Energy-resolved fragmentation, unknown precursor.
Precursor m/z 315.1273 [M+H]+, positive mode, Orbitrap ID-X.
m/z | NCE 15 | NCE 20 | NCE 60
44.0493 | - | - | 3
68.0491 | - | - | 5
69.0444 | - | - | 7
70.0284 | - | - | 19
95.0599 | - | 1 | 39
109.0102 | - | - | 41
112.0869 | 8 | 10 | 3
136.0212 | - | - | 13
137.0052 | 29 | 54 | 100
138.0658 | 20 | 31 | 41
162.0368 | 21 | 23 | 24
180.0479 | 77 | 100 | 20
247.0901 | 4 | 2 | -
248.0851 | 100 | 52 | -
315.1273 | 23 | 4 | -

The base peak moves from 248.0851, C12H14N3OS+, at the lowest energy to 137.0052, C7H5OS+, at the highest.
Exercise: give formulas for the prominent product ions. 248.0851 C12H14N3OS+, 180.0479 C9H10NOS+, 162.0368 C9H8NS+, 138.0658 C6H8N3O+, 137.0052 C7H5OS+, 136.0212 C7H6NS+, 109.0102 C6H5S+, 95.0599 C5H7N2+
What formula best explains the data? C16H18N4OS
Q: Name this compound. N-[2-(1H-pyrazol-1-yl)ethyl]-3-(1H-pyrrol-1-yl)-3-(thiophen-3-yl)propanamide
What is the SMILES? O=C(CC(c1ccsc1)n1cccc1)NCCn1cccn1
